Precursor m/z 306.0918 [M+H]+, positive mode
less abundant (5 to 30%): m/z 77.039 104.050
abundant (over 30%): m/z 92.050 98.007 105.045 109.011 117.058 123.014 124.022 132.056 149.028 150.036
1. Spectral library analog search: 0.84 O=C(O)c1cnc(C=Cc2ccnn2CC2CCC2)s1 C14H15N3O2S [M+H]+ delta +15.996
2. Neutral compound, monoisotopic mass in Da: 305.0834
3. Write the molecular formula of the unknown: C14H15N3O3S
4. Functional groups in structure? carboxylic acid, pyrazole, thiazole
5. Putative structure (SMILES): O=C(O)c1cnc(C=Cc2ccnn2C2CCOCC2)s1
6. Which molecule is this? 2-{2-[1-(oxan-4-yl)-1H-pyrazol-5-yl]ethenyl}-1,3-thiazole-5-carboxylic acid
7. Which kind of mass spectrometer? Bruker timsTOF Pro 2
8. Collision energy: 60 eV
9. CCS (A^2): 176.5
